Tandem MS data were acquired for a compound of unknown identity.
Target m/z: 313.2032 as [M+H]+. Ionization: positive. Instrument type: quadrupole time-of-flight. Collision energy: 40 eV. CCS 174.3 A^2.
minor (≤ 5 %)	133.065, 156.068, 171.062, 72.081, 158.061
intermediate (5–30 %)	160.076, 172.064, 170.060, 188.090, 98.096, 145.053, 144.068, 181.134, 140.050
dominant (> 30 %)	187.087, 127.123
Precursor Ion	C18H25N4O+
Formula	C18H24N4O
Rdbe	9
Smiles	COc1ccc(-c2n[nH]cc2CN2CCN(C3CC3)CC2)cc1
